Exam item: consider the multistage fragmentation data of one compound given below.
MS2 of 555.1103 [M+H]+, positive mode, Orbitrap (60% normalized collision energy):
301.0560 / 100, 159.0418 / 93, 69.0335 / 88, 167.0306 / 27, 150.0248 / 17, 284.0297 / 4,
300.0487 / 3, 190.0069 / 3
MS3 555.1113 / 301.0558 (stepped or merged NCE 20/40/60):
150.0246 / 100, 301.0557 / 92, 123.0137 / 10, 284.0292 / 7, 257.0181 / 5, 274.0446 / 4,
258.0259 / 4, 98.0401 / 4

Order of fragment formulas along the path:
C27H19F4N4O3S+, minus C13H9F3O2 gives C14H10FN4OS+
So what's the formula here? C27H18F4N4O3S. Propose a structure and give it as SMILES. N#Cc1c(Oc2ccc(F)c(NC(=O)Cc3cccc(C(F)(F)F)c3)c2)ccc2nc(NC(=O)C3CC3)sc12.
